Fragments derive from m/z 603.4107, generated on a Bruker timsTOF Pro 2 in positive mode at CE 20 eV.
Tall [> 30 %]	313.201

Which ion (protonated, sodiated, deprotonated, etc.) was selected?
[2M+Na]+
Which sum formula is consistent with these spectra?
C16H26N4O
Peak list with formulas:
313.201 C16H26N4NaO+
